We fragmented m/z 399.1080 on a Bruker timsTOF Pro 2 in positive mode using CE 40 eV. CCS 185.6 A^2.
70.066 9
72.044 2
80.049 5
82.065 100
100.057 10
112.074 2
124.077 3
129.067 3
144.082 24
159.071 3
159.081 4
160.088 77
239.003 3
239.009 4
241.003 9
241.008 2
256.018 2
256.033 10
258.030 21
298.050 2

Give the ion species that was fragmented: [M+H]+. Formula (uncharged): C18H24BrFN2O2. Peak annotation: 160.088 C11H12O+; 144.082 C7H11FNO+; 82.065 C5H8N+. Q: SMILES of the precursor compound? COc1ccc(Br)cc1C1CCCN1C(=O)CC1CCNCC1F.
